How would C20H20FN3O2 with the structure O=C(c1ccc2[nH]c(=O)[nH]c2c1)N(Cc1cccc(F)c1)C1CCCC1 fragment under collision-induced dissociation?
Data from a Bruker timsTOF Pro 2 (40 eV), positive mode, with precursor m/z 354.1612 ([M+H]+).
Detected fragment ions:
[83.0293,3%] [109.0452,100%] [133.0397,7%] [135.0558,17%] [160.0509,5%] [161.0350,39%] [286.0981,7%]
Collision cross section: 187.9
